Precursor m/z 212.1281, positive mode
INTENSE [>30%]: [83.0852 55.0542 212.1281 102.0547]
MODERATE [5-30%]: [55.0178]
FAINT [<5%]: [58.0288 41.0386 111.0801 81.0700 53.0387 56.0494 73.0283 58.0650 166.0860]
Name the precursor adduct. [M+H]+. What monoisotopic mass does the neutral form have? 211.1208. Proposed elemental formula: C11H17NO3. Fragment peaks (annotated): 102.0547 C4H8NO2+; 83.0852 C6H11+; 55.0542 C4H7+. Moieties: carboxylic acid; amide. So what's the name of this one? 1-cyclohexanecarbonylazetidine-3-carboxylic acid. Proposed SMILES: O=C(O)C1CN(C(=O)C2CCCCC2)C1. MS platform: Orbitrap ID-X, MSn scans merged into one pseudo-MS2. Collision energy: merged NCE 20/30/40/60.
